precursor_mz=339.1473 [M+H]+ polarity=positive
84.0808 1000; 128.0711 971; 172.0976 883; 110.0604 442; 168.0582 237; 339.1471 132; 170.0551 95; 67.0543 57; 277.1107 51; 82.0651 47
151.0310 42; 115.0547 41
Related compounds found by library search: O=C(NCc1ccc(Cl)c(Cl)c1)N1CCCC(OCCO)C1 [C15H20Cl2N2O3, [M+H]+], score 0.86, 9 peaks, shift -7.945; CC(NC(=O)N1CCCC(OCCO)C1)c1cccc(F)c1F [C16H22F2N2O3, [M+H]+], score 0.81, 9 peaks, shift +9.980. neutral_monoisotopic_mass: 338.1397. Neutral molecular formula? C17H23ClN2O3. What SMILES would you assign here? O=C(NC1CC1c1cccc(Cl)c1)N1CCCC(OCCO)C1. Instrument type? Bruker timsTOF Pro 2. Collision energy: 20/40/60 eV combined. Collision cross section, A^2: 179.7.
